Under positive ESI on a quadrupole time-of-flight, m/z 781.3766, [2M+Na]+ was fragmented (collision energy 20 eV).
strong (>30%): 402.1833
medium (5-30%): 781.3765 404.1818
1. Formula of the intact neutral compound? C19H29N3O3S
